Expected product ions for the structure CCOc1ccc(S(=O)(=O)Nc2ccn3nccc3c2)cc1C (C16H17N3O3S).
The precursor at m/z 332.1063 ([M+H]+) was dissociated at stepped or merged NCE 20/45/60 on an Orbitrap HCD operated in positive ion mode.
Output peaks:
strong (>30%): 332.106 [C16H18N3O3S+] 133.063 [C7H7N3+]
medium (5-30%): 106.052 132.055 [C7H6N3+] 105.044
weak (<5%): 79.041 196.017 [C7H6N3O2S+]
